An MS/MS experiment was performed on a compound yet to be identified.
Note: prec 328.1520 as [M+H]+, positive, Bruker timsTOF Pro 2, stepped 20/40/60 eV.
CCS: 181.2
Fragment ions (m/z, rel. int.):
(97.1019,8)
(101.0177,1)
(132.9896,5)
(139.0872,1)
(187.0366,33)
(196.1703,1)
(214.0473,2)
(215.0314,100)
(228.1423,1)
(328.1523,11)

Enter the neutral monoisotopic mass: 327.1439
Formula, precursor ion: C15H26N3OS2+
Fragment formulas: 215.0314 C8H11N2OS2+; 187.0366 C7H11N2S2+; 97.1019 C7H13+
Ion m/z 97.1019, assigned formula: C7H13+
Single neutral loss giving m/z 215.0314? C7H15N
Empirical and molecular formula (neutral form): C15H25N3OS2
What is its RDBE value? 5
Key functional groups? amide; thioether
Structure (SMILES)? Cc1nnc(SC(C(=O)NC2CCCCCC2)C(C)C)s1
